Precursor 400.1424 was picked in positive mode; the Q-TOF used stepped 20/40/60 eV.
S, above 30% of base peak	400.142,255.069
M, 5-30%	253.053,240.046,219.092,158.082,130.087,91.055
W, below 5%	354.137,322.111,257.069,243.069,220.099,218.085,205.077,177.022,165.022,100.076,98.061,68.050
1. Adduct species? [M+H]+
2. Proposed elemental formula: C21H22ClN3O3
3. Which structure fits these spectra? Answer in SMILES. COC1CC(C(=O)O)N(Cc2nc3cc(Cl)ccc3n2Cc2ccccc2)C1
4. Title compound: 1-[(1-benzyl-5-chloro-1H-1,3-benzodiazol-2-yl)methyl]-4-methoxypyrrolidine-2-carboxylic acid
